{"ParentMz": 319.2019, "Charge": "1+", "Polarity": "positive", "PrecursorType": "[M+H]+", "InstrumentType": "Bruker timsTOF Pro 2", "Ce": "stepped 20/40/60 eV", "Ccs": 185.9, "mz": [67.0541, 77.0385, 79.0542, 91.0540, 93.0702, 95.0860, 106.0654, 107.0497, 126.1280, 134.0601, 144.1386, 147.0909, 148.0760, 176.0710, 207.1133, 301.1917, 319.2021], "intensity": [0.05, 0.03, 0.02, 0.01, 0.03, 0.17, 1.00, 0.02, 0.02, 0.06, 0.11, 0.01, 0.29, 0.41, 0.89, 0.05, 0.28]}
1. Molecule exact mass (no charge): 318.1943
2. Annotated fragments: 207.1133 C11H15N2O2+; 176.0710 C10H10NO2+; 148.0760 C9H10NO+; 106.0654 C7H8N+; 95.0860 C7H11+
3. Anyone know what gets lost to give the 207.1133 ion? C7H12O
4. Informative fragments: 77.0385 = phenyl
5. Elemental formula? C18H26N2O3
6. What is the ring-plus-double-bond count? 7
7. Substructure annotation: amide, alcohol, benzene ring
8. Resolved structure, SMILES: CC(=O)Nc1ccc(CC(=O)N(C)C2CCC(CO)CC2)cc1
9. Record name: 2-(4-acetamidophenyl)-N-[4-(hydroxymethyl)cyclohexyl]-N-methylacetamide
